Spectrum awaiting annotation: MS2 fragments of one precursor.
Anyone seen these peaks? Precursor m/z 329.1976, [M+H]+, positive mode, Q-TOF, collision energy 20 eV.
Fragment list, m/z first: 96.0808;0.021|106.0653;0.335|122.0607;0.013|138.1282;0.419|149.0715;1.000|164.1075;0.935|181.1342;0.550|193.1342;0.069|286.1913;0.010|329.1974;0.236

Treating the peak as [M+H]+ leaves a neutral of 329.1976 - 1.0073 = 328.1903 Da.
31 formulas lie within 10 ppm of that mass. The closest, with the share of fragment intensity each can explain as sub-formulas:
C18H24N4O2 +1.2 ppm, 100%
C15H25FN4O3 -2.3 ppm, 100%
C16H29N2O3P -3.8 ppm, 100%
C11H21FN10O +5.9 ppm, 100%
Tie-break: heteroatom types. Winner C18H24N4O2 (+1.2 ppm, RDBE 9); runner-up C15H25FN4O3 needs more element kinds.
Formulas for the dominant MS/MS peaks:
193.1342 C11H17N2O+, loss of C7H8N2O
181.1342 C10H17N2O+, loss of C8H8N2O
164.1075 C10H14NO+, loss of C8H11N3O
149.0715 C8H9N2O+, loss of C10H16N2O
138.1282 C9H16N+, loss of C9H9N3O2
106.0653 C7H8N+, loss of C11H17N3O2
Verdict: Cc1cc(C(=O)NCc2ccc(NC(N)=O)cc2)c(C)n1C(C)C (formula C18H24N4O2).
